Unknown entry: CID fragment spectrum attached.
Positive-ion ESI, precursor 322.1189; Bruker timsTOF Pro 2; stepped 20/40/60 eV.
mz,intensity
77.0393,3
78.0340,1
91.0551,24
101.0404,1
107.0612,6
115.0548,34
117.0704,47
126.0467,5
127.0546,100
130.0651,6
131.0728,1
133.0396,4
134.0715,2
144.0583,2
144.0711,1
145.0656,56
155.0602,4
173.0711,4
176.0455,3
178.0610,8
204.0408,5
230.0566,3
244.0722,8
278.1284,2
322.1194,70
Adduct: [M+H]+
Formula: C18H15N3O3
Smiles: O=C(Nc1ccc(-c2noc(=O)[nH]2)cc1)C1CC1c1ccccc1
Name: N-[4-(5-oxo-4,5-dihydro-1,2,4-oxadiazol-3-yl)phenyl]-2-phenylcyclopropane-1-carboxamide
